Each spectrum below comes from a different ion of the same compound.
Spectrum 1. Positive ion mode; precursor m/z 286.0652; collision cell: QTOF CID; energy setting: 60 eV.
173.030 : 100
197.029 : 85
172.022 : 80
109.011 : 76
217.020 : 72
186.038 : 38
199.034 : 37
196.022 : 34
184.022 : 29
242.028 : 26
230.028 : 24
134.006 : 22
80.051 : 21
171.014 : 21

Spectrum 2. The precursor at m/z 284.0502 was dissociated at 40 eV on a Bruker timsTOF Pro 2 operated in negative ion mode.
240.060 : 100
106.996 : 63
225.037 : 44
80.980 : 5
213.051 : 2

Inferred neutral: 285.0579 from 286.0652 as [M+H]+; 285.0575 from 284.0502 as [M-H]-
formula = C14H11N3O2S
fragments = from the [M+H]+ precursor, 172.022 C10H6NS+; 171.014 C10H5NS+; 134.006 C7H4NS+
smiles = c1cc(C=Cc2nc3ccc(C(=O)O)cc3s2)n(C)n1
name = 2-[2-(1-methyl-1H-pyrazol-5-yl)ethenyl]-1,3-benzothiazole-6-carboxylic acid
